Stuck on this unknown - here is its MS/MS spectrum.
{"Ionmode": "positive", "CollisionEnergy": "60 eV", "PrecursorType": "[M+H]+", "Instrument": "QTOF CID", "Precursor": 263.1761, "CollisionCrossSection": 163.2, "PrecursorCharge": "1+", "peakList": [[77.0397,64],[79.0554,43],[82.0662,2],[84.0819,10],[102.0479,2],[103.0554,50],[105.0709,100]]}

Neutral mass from [M+H]+: 263.1761 - 1.0073 = 262.1688 Da.
7 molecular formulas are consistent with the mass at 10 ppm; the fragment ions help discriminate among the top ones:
C12H23FN2O3 -1.7 ppm, 100%
C15H22N2O2 +2.7 ppm, 100%
C8H19FN8O +8.5 ppm, 100%
Parsimony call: C15H22N2O2 (+2.7 ppm, RDBE 6) beats C12H23FN2O3, which covers the fragments equally but needs more heteroatom kinds.
Product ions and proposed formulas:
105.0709 C8H9+, loss of C7H14N2O2
103.0554 C8H7+, loss of C7H16N2O2
84.0819 C5H10N+, loss of C10H13NO2; tetrahydropyridinium (piperidine type)
79.0554 C6H7+, loss of C9H16N2O2
77.0397 C6H5+, loss of C9H18N2O2; phenyl
For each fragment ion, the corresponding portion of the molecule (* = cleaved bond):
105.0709 *C(C)c1ccccc1
103.0554 *C(C)c1ccccc1
84.0819 *C1CCN(*)CC1
79.0554 *c1ccccc1
Record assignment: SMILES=COC1CCN(C(=O)NC(C)c2ccccc2)CC1; formula=C15H22N2O2
